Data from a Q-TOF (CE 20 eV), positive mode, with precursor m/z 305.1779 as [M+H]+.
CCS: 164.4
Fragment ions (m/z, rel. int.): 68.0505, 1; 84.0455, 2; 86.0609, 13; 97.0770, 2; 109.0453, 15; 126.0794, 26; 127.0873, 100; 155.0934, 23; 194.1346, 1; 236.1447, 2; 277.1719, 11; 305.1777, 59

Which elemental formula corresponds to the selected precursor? C16H22FN4O+
Which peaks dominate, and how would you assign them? 155.0934 C6H11N4O+; 109.0453 C7H6F+; 86.0609 C4H8NO+
How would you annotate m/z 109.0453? C7H6F+
Which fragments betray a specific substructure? 109.0453 = fluorobenzyl
What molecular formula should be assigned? C16H21FN4O
Note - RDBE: 8
Inferred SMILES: CC(CCc1ccccc1F)NC1COCC1n1ccnn1
